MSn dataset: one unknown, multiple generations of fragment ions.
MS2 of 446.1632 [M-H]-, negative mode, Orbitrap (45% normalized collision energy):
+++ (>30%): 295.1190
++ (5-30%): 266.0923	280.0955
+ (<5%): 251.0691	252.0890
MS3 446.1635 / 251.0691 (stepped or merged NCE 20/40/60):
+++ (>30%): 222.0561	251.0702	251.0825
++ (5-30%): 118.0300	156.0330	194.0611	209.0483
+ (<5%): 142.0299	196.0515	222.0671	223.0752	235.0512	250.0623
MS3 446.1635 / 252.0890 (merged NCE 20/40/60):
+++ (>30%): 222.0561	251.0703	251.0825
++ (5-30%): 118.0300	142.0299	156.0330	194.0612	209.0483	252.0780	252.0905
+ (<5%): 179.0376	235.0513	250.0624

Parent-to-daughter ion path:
C24H21FN5O3-, minus C10H12FN2O gives C14H9N3O2-
1. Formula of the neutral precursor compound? C24H22FN5O3
2. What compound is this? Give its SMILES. COc1ccc(-c2cc3nc4c(c(=O)n3[nH]2)CN(C(=O)NCc2cccc(F)c2)CC4)cc1
